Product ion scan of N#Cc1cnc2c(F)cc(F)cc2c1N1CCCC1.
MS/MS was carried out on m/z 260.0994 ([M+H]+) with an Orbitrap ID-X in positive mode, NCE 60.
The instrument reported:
abundant (>30%): 198.0458 [C11H5FN3+]	218.0523 [C11H6F2N3+]
less abundant (5-30%): 55.0540 [C4H7+]	164.0303 [C9H4F2N+]	171.0351 [C10H4FN2+]	189.0456	191.0413 [C10H5F2N2+]	204.0503	205.0570 [C11H7F2N2+]	206.0521 [C10H6F2N3+]	217.0449 [C11H5F2N3+]
low abundance (<5%): 178.0347	190.0335 [C10H4F2N2+]	231.0605 [C12H7F2N3+]	232.0681 [C12H8F2N3+]	244.0679 [C13H8F2N3+]
